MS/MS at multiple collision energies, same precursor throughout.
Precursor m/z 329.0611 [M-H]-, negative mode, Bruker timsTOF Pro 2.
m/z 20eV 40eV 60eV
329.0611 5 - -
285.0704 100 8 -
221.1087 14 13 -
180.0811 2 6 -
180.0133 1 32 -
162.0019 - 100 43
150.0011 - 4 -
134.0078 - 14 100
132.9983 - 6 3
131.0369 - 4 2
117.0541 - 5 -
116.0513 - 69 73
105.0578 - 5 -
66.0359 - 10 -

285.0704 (C15H13N2O2S-) dominates at low energy and 134.0078 (C7H4NS-) at high energy.
{"fragments": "285.0704 C15H13N2O2S-, 180.0133 C8H6NO2S-, 162.0019 C8H4NOS-, 134.0078 C7H4NS-, 116.0513 C8H6N-", "formula": "C16H14N2O4S", "smiles": "c1(CC(=O)O)cccc(NS(=O)(=O)c2cc(C#N)ccc2C)c1"}
